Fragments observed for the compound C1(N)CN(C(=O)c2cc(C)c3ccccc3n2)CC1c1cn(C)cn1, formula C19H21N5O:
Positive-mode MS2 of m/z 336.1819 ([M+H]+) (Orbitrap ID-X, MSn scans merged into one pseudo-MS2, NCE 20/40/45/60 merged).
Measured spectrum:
mz,intensity,formula
109.076,583,C6H9N2+
115.054,416,
121.076,404,C7H9N2+
142.065,280,C10H8N+
150.103,302,C8H12N3+
160.076,957,
210.103,321,C13H12N3+
336.181,999,C19H22N5O+
